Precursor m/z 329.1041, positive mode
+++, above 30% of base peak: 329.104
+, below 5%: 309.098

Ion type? [M+H]+. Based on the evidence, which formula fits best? C14H15F3N4S. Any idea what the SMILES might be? Cc1nnc(N2CCN(c3cccc(C(F)(F)F)c3)CC2)s1. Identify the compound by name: 1-(5-methyl-1,3,4-thiadiazol-2-yl)-4-[3-(trifluoromethyl)phenyl]piperazine. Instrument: Orbitrap ID-X. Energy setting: NCE 20.
